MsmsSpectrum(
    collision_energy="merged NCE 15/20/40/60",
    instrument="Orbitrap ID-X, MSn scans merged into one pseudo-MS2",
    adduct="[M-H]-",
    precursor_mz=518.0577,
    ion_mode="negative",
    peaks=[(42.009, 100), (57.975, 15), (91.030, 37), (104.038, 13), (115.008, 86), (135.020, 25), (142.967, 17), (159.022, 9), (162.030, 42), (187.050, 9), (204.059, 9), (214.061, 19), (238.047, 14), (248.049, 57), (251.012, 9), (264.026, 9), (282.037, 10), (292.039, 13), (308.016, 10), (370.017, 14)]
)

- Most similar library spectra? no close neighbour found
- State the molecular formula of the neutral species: C16H21N7O7S3
- Formula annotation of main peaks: 370.017 C13H12N3O6S2-; 159.022 C5H7N2O2S-; 135.020 C6H3N2O2-; 115.008 C2H3N4S-; 57.975 CNS-
- Name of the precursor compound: Cefminox
- Output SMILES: C(SCC(N)C(=O)O)C(=O)NC1(OC)C(=O)N2C(C(=O)O)=C(CSc3nnnn3C)CSC21
